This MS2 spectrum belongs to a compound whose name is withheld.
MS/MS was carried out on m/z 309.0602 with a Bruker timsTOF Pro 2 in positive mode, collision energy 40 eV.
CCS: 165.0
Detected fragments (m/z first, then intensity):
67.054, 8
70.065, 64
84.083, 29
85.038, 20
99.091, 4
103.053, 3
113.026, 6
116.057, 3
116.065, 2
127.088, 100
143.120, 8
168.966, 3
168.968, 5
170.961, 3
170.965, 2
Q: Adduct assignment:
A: [M+H]+
Q: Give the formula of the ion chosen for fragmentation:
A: C14H18BrN2O+
Q: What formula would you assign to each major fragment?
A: 127.088 C6H11N2O+, 85.038 C3H5N2O+, 70.065 C4H8N+
Q: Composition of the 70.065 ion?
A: C4H8N+
Q: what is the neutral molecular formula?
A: C14H17BrN2O
Q: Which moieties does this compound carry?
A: urea, benzene ring, aryl bromide
Q: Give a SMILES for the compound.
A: O=C(NC1CCC1)N1CCC1c1ccc(Br)cc1
